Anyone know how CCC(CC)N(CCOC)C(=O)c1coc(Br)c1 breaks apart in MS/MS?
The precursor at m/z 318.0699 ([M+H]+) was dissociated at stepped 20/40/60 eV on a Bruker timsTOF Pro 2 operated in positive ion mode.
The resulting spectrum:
tall [above 30% of base peak]: [172.9236 [C5H2BrO2+]; 215.9658 [C7H7BrNO2+]]
medium [5-30%]: [116.9337 [C3H2Br+]; 144.9286 [C4H2BrO+]; 247.9918 [C8H11BrNO3+]; 286.0438 [C12H17BrNO2+]; 318.0702 [C13H21BrNO3+]]
CCS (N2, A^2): 162.5
